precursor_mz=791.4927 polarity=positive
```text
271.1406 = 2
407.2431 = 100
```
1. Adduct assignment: [2M+Na]+
2. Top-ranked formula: C22H32N4O2
3. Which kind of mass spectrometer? Bruker timsTOF Pro 2
4. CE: 20/40/60 eV combined
5. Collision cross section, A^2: 277.1
